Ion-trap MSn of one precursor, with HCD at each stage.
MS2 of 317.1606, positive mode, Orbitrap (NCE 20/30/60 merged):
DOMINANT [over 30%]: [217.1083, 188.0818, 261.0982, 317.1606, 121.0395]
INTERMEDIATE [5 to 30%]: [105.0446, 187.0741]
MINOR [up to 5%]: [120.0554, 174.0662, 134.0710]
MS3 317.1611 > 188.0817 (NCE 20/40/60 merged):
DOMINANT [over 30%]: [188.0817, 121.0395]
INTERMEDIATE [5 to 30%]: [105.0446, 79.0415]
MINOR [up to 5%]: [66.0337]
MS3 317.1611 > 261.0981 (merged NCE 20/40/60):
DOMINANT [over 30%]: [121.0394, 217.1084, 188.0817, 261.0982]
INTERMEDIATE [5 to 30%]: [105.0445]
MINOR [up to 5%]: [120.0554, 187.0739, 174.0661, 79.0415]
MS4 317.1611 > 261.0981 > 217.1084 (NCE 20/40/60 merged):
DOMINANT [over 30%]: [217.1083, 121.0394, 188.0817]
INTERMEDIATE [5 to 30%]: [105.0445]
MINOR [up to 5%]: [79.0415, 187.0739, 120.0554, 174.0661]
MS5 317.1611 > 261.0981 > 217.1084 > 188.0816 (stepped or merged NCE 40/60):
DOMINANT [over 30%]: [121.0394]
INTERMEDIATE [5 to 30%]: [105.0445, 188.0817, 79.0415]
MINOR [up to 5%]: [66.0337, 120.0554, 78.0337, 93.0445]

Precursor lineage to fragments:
C16H21N4O3+ -(C6H11NO2)-> C10H10N3O+
C16H21N4O3+ -(C4H8)-> C12H13N4O3+ -(CO2)-> C11H13N4O+ -(CH3N)-> C10H10N3O+
Anyone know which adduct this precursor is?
[M+H]+
Anyone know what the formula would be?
C16H20N4O3
Propose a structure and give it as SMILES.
CC(C)(C)OC(=O)N1CC(Cc2nc(-c3ccncc3)no2)C1
